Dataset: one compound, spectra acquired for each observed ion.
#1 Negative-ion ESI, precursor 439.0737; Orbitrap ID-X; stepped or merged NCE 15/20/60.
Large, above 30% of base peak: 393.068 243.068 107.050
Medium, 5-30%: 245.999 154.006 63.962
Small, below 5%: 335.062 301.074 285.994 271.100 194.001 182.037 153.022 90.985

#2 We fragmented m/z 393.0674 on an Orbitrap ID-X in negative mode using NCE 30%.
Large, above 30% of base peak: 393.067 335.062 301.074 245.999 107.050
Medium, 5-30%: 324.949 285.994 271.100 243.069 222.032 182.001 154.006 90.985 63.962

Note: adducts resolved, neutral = 394.0755 from 439.0737 as [M+HCOO]-; 394.0747 from 393.0674 as [M-H]-.
What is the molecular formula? C18H19ClN2O4S
Peak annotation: from the [M-H]- precursor, 335.062 C16H16ClN2O2S-, 301.074 C16H14ClN2O2-, 243.069 C14H12ClN2-, 107.050 C7H7O-, 90.985 C2H3O2S-
Structure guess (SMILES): Cc1cccc(OCC(=O)Nc2ccc(Cl)c(N3CCCS3(=O)=O)c2)c1
